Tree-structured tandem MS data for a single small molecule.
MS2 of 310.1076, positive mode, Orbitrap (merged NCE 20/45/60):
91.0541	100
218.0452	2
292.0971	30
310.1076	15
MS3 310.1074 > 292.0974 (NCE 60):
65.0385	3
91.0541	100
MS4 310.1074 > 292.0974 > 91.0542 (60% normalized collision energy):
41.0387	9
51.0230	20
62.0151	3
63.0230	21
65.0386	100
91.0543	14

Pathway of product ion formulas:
C18H16NO4+ -(H2O)-> C18H14NO3+ -(C11H7NO3)-> C7H7+
ADDUCT: [M+H]+
FORMULA: C18H15NO4
CLASS: Phenylpropanoids and polyketides / Coumarins and derivatives
SMILES: CN(Cc1ccccc1)c1ccc2cc(C(=O)O)c(=O)oc2c1
NAME: 7ACC2
